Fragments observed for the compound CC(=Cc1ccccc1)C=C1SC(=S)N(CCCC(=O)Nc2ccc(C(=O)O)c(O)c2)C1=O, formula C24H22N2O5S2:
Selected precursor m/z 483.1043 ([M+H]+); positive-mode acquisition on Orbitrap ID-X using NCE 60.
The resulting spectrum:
INTENSE [above 30% of base peak]:
69.0332; 100.0213; 128.0163; 141.0698; 169.0649
MODERATE [5-30%]:
67.0414; 71.9900; 91.0541; 204.0660; 248.0954; 285.1025; 287.1194; 303.1144; 305.1295; 317.0931; 331.1089
